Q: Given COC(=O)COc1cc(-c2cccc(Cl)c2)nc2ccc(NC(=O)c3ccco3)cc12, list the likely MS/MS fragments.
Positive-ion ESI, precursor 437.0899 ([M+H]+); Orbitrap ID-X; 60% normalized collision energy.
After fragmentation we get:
mz,intensity,formula
95.0124,100,C5H3O2+
271.0393,37,C18H7O3+
297.0421,14,C16H10ClN2O2+
307.0632,27,
308.0712,12,
310.0502,23,C20H8NO3+
321.0423,55,C18H10ClN2O2+
335.0579,26,C19H12ClN2O2+
